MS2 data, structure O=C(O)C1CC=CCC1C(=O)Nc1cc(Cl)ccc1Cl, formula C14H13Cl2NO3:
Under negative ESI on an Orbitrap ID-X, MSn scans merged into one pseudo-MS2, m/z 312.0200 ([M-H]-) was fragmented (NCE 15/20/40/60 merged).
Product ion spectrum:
79.0550,23
106.0421,25
107.0499,371
123.9954,49
151.0393,178
159.9719,1000
312.0179,21
